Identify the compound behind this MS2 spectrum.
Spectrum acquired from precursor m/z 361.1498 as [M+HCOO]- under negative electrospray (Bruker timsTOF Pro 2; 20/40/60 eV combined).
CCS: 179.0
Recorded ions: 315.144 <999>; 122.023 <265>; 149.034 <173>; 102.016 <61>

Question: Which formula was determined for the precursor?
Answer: C15H20F3N4O3-
Question: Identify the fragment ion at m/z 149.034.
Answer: C5H4F3N2-
Question: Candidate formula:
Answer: C14H19F3N4O
Question: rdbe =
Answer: 6
Question: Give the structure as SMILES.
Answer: Cn1ncc(C(F)(F)F)c1CNC(=O)C1CC2CC(N)C2C1
